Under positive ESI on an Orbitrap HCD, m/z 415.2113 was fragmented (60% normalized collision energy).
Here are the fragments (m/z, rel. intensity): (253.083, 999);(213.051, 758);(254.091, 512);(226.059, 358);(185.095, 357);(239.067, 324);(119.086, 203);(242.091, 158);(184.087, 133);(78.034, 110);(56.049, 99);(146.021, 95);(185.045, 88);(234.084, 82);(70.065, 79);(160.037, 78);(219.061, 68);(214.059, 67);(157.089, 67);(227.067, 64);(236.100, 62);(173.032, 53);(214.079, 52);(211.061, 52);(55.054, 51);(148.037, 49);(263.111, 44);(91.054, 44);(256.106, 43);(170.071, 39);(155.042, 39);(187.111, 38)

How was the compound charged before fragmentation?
[M+H]+
Neutral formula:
C23H25F3N4
What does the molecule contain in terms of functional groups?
tertiary amine, benzene ring, pyridine, piperidine, trifluoromethyl
Elucidated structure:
N1(Cc2ccn3c(CC4CC4)nnc3c2C(F)(F)F)CCC(c2ccccc2)CC1
